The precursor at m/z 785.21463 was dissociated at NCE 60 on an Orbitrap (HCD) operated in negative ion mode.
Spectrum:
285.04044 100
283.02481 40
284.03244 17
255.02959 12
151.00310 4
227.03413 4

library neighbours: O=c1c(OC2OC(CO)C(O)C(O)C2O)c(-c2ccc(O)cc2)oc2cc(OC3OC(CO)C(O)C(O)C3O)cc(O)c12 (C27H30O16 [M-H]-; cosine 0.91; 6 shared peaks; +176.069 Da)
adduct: [M+HCOO]-
formula: C33H40O19
fragments: 285.04044 C15H9O6-; 284.03244 C15H8O6-; 283.02481 C15H7O6-; 255.02959 C14H7O5-; 151.00310 C7H3O4-
diagnostic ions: 151.00310 = flavonoid A-ring RDA ion (1,3A-)
class: Phenylpropanoids and polyketides > Flavonoids
smiles: CC1OC(Oc2c(-c3ccc(O)cc3)oc3cc(OC4OC(C)C(O)C(O)C4OC4OC(CO)C(O)C(O)C4O)cc(O)c3c2=O)C(O)C(O)C1O
name: Grosvenorine
